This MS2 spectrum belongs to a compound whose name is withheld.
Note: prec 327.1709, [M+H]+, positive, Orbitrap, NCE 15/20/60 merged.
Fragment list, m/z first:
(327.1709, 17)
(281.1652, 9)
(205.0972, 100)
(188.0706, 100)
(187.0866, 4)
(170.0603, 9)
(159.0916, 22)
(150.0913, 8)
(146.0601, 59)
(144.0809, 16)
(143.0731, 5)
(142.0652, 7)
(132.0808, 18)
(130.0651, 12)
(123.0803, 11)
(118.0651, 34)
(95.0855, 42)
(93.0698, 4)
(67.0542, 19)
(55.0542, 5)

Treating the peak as [M+H]+ leaves a neutral of 327.1709 - 1.0073 = 326.1636 Da.
Got 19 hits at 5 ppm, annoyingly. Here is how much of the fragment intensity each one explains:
C16H23FN2O4 -1.7 ppm, 73%
C19H22N2O3 +1.8 ppm, 100%
C14H23ClN6O +4.4 ppm, 73%
C13H23N6O2P +4.9 ppm, 96%
Assigned: C19H22N2O3; ppm error +1.8; rings + double bonds 10.
Peak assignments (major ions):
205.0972 C11H13N2O2+, loss of C8H10O
188.0706 C11H10NO2+, loss of C8H13NO
159.0916 C10H11N2+, loss of C9H12O3; tryptophan immonium
146.0601 C9H8NO+, loss of C10H15NO2
118.0651 C8H8N+, loss of C11H15NO3
95.0855 C7H11+, loss of C12H12N2O3
67.0542 C5H7+, loss of C14H16N2O3
Correct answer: O=C(CC1=CCCCC1)NC(Cc1c[nH]c2ccccc12)C(=O)O with formula C19H22N2O3
